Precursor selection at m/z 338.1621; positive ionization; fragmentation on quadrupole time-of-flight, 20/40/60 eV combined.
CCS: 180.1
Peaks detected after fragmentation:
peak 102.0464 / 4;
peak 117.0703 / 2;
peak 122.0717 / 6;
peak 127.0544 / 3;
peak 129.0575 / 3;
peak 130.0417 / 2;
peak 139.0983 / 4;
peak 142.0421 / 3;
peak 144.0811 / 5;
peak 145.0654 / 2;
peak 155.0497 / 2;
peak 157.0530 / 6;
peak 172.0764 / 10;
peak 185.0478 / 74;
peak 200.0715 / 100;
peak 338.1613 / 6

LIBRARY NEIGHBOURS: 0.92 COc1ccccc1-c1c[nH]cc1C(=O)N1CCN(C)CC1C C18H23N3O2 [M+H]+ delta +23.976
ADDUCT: [M+H]+
NEUTRAL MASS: 337.1539
CANDIDATE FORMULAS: C15H28FNO2S2 (+0.8 ppm), C18H19N5O2 (+2.8 ppm), C13H20ClN9 (+5.4 ppm); 36 CHNOPSFCl formulas within 10 ppm
FORMULA: C18H19N5O2
FRAGMENTS: 200.0715 C12H10NO2+, 172.0764 C11H10NO+, 144.0811 C10H10N+, 139.0983 C6H11N4+, 122.0717 C6H8N3+
RDBE: 12
SMILES: COc1ccccc1-c1c[nH]cc1C(=O)NCCNc1ncccn1
